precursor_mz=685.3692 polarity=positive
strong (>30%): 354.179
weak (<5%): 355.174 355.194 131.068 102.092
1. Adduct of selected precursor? [2M+Na]+
2. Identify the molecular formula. C18H25N3O3
3. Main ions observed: 354.179 C18H25N3NaO3+
4. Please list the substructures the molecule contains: ester; amide; pyridine; pyrrolidine
5. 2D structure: CCOC(=O)c1cccnc1NC1CCC(C(=O)N2CCCC2)C1
6. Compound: ethyl 2-{[(1S,3R)-3-(pyrrolidine-1-carbonyl)cyclopentyl]amino}pyridine-3-carboxylate
7. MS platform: Bruker timsTOF Pro 2
8. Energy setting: 40 eV
9. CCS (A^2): 254.7
